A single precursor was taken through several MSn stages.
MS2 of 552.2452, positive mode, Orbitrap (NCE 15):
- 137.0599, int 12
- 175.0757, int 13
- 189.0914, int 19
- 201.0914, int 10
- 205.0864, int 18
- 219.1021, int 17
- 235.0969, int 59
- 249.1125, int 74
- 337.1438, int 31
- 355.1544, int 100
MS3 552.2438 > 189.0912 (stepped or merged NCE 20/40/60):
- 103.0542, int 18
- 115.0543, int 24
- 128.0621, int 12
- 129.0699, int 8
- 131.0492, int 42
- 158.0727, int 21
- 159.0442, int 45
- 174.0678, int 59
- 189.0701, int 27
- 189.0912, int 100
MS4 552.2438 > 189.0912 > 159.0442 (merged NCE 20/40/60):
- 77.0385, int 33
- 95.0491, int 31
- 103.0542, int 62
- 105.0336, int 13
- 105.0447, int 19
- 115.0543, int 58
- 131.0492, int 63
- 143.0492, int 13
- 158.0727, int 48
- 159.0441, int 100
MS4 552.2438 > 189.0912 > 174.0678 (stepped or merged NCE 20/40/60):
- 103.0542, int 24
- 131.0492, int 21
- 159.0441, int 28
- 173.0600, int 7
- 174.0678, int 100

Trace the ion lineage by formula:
C27H38NO11+ -(C15H25NO9)-> C12H13O2+ -(C2H6)-> C10H7O2+
C27H38NO11+ -(C15H25NO9)-> C12H13O2+ -(CH3)-> C11H10O2+
Adduct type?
[M+NH4]+
Best-fit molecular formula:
C27H34O11
Title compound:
Phillyrin
Top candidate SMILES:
COc1ccc(C2OCC3C(c4ccc(OC5OC(CO)C(O)C(O)C5O)c(OC)c4)OCC23)cc1OC
Organism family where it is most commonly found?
Oleaceae
